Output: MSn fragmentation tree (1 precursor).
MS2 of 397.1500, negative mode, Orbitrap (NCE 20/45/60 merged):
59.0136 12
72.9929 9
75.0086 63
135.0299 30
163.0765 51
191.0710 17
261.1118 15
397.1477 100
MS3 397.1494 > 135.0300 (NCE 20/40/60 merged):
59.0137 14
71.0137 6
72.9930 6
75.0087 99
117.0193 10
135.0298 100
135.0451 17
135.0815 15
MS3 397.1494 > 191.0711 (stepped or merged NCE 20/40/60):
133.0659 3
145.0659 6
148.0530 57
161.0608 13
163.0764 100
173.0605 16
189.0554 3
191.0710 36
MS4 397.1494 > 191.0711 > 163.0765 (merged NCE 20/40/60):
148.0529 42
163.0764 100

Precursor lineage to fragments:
C19H25O9- -(C15H18O4)-> C4H7O5-
C19H25O9- -(C8H14O6)-> C11H11O3- -(CO)-> C10H11O2-
Question: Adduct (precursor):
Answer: [M-H]-
Question: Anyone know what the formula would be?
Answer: C19H26O9
Question: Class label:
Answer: Lipids and lipid-like molecules > Prenol lipids > Sesquiterpenoids
Question: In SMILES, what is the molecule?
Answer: C=C(COC(=O)C(O)C(O)CO)C12OC1C1(C)C(=CC2=O)C(O)C(O)CC1C
